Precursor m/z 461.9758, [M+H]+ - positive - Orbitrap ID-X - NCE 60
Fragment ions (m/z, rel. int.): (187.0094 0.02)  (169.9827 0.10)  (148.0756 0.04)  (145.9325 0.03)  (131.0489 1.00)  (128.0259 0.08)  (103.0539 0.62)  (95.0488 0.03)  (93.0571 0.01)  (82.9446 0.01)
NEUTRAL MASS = 460.9690
PRECURSOR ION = C18H16Cl4N3OS+
FRAGMENTS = 169.9827 C7H5ClNS+; 148.0756 C9H10NO+; 131.0489 C9H7O+; 128.0259 C6H7ClN+; 103.0539 C8H7+
FORMULA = C18H15Cl4N3OS
RDBE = 11
CLASS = Phenylpropanoids and polyketides > Cinnamic acids and derivatives > Cinnamic acid amides
GROUPS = amide; aniline nitrogen; benzene ring; aryl chloride
SMILES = O=C(C=Cc1ccccc1)NC(NC(=S)Nc1ccc(Cl)cc1)C(Cl)(Cl)Cl
